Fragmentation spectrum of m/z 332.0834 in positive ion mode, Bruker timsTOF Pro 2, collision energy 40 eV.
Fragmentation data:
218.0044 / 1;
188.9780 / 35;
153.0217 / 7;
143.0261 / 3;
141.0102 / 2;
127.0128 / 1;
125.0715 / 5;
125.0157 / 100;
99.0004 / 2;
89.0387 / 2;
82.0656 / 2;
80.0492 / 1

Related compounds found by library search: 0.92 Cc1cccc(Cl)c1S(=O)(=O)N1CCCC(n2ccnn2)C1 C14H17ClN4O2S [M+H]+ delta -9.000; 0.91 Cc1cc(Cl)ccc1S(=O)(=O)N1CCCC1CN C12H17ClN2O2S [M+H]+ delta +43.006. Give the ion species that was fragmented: [M+H]+. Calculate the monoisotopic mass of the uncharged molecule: 331.0757. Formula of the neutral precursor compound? C13H18ClN3O3S. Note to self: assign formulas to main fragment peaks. 188.9780 C7H6ClO2S+; 125.0715 C6H9N2O+; 125.0157 C7H6Cl+. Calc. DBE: 6. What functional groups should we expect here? sulfonamide; urea; benzene ring; pyrrolidine; aryl chloride. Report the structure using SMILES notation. Cc1cc(Cl)ccc1S(=O)(=O)NCC1CCN(C(N)=O)C1.
